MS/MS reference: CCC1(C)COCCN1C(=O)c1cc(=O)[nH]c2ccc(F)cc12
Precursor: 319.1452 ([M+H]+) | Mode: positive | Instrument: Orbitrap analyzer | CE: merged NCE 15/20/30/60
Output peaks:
MZ <- c(41.039, 69.070, 134.040, 162.035, 163.043, 164.051, 177.059, 178.066, 189.046, 190.030, 233.072, 319.145)
RelativeIntensity <- c(5, 6, 45, 13, 4, 7, 4, 2, 2, 8, 3, 100)
ann <- c("C3H5+", "C5H9+", "C8H5FN+", "C9H5FNO+", "C9H6FNO+", "C9H7FNO+", NA, NA, "C10H6FN2O+", "C10H5FNO2+", "C12H10FN2O2+", "C17H20FN2O3+")
